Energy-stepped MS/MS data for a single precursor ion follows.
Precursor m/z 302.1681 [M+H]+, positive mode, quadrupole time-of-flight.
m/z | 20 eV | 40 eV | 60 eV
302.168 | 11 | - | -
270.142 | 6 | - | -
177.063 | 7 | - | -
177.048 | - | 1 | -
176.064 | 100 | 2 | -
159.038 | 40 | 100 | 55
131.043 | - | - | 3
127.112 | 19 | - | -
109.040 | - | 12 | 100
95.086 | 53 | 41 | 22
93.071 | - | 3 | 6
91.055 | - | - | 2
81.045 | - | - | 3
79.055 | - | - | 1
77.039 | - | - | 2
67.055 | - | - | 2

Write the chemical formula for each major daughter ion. 176.064 C6H8F2N3O+, 159.038 C6H5F2N2O+, 127.112 C8H15O+, 95.086 C7H11+
What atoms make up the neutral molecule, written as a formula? C14H21F2N3O2
What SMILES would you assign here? c1(C)cc(C(=O)NC2(COC)CCCCC2)nn1C(F)F
